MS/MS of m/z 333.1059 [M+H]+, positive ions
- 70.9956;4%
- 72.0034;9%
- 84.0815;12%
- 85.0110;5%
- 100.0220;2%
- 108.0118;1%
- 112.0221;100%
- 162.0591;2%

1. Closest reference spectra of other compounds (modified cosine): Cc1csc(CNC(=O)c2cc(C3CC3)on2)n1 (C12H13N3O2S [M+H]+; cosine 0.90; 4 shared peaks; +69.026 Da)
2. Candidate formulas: C12H20N4O3S2 (+2.8 ppm), C15H11F3N6 (-3.3 ppm), C12H15ClF2N6O (+6.7 ppm), C15H22FO3PS (-7.5 ppm); 78 CHNOPSFCl formulas within 10 ppm
3. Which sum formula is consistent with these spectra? C12H20N4O3S2
4. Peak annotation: 112.0221 C5H6NS+, 84.0815 C5H10N+
5. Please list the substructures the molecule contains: sulfonamide; urea; piperidine; thiazole
6. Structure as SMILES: Cc1csc(CNC(=O)NC2CCCN(S(C)(=O)=O)C2)n1
7. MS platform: Bruker timsTOF Pro 2
8. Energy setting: 60 eV
9. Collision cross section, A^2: 167.8
